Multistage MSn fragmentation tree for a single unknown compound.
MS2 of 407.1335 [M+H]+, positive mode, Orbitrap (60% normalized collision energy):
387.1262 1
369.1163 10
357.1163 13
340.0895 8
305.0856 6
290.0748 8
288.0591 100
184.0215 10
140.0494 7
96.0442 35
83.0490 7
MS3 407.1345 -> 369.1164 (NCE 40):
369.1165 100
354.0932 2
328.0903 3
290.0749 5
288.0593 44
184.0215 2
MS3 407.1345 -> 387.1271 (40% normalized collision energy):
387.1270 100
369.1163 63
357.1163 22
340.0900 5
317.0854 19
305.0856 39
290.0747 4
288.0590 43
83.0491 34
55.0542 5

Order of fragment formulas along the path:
C22H20FN4OS+ -(FH3O)-> C22H17N4S+
C22H20FN4OS+ -(FH)-> C22H19N4OS+
FORMULA	C22H19FN4OS
SMILES	FC1(CO)CCN(c2nc(-c3ccccn3)nc3scc(-c4ccccc4)c23)C1
